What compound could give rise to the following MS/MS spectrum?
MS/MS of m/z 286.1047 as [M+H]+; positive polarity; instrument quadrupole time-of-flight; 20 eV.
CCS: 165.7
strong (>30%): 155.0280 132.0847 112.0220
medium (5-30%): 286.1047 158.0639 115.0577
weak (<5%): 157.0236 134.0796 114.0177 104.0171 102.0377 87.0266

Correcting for [M+H]+, the parent compound comes out at 286.1047 - 1.0073 = 285.0974 Da.
10 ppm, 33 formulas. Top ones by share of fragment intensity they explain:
C12H19N3OS2 +1.6 ppm, 96%
C10H21FNO3PS +3.7 ppm, 98%
C12H16FN3O2S +9.5 ppm, 98%
Candidate C12H19N3OS2 preferred (+1.6 ppm, RDBE 5); candidates such as C12H16FN3O2S achieve the same coverage only with more heteroatom kinds.
Observed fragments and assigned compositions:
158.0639 C7H12NOS+, loss of C5H8N2S
155.0280 C6H7N2OS+, loss of C6H13NS
132.0847 C6H14NS+, loss of C6H6N2OS
115.0577 C6H11S+, loss of C6H9N3OS
112.0220 C5H6NS+, loss of C7H14N2OS
Assign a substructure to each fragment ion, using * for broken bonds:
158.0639 *C(=O)N1CCSC(C)C1C
155.0280 *C(=O)NC(C)c1nccs1
132.0847 *N1CCSC(C)C1C
115.0577 *CCSC(C)C(*)C
Compound: O=C(NC(C)c1nccs1)N1CCSC(C)C1C; Formula: C12H19N3OS2
A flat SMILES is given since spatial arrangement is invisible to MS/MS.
